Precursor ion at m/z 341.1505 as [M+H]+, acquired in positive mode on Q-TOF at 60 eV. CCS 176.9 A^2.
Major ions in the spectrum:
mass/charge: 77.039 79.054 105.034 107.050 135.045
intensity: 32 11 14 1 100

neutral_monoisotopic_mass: 340.1423
Formula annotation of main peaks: 135.045 C8H7O2+, 105.034 C7H5O+, 79.054 C6H7+, 77.039 C6H5+
What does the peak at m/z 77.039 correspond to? C6H5+
Any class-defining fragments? 135.045 = methylenedioxybenzyl or methoxybenzoyl, 77.039 = phenyl
Candidate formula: C19H20N2O4
Q: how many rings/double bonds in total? 11
What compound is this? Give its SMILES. CN(Cc1ccc2c(c1)OCO2)C(=O)NCC1Cc2ccccc2O1
